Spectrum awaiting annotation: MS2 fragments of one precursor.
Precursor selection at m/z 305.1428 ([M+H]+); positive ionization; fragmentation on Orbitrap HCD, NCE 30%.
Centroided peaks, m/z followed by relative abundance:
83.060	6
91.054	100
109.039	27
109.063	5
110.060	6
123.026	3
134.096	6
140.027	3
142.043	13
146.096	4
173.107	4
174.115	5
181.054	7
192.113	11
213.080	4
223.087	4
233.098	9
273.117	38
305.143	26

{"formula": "C15H20N4OS", "smiles": "COCc1nsc(N2CCN(Cc3ccccc3)CC2)n1"}
